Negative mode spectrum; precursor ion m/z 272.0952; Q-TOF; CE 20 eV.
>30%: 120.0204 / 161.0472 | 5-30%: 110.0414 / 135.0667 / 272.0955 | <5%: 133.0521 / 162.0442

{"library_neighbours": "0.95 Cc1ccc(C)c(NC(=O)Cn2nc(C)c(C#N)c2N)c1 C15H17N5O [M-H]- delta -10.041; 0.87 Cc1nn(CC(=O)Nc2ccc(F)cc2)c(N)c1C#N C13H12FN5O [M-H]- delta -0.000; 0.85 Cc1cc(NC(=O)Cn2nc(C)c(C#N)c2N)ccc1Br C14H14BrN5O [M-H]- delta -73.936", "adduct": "[M-H]-", "candidate_formulas": "C13H12FN5O (-0.4 ppm), C13H20FNS2 (+1.3 ppm), C12H19NO4S (-3.7 ppm), C9H21Cl2N3O2 (+5.1 ppm); 24 CHNOPSFCl formulas within 10 ppm", "formula": "C13H12FN5O", "fragments": "161.0472 C7H5N4O-, 135.0667 C6H7N4-, 133.0521 C6H5N4-, 110.0414 C6H5FN-", "rdbe": "10", "smiles": "c1(C)nn(CC(=O)Nc2cccc(F)c2)c(N)c1C#N"}
